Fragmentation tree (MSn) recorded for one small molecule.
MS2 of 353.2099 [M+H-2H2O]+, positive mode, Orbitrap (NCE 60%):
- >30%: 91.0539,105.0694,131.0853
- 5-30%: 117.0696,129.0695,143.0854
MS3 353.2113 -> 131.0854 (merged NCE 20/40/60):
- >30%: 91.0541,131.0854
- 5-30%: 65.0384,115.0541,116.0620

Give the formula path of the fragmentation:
C23H29O3+ -(C13H18O3)-> C10H11+
{"formula": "C23H32O5", "smiles": "O=C(O)CCCC=CCC1C(O)CC(O)C1C=CC(O)CCc1ccccc1", "name": "Bimatoprost Acid"}
